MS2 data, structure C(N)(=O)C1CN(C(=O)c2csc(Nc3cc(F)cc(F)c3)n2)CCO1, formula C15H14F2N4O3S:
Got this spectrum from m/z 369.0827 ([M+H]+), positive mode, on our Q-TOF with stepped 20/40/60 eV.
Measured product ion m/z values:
140.031	116
169.988	127
170.995	174
184.003	89
211.014	253
239.009	999
324.062	225
369.083	807
Ion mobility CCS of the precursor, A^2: 181.2
